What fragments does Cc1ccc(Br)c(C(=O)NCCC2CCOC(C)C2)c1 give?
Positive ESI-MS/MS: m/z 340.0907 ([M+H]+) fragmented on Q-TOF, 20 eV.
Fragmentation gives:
109.1017 / 7 (C8H13+)
126.1284 / 3 (C8H16N+)
196.9602 / 100 (C8H6BrO+)
213.9867 / 17 (C8H9BrNO+)
225.9870 / 8 (C9H9BrNO+)
310.0809 / 3 (C15H21BrNO+)
322.0810 / 7 (C16H21BrNO+)
340.0910 / 25 (C16H23BrNO2+)
